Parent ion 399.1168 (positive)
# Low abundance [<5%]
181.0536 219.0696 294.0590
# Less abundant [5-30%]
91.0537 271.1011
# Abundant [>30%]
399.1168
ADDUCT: [M+H]+
NEUTRAL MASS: 398.1096
FORMULA: C17H18N8S2
FRAGMENTS: 294.0590 C10H12N7S2+; 219.0696 C10H11N4S+; 91.0537 C7H7+
SMILES: n12nc(SCc3nnc(SCc4ccccc4)n3N)nc1nc(C)cc2C
INSTRUMENT: Orbitrap ID-X
COLLISION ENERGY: 20% (normalized)
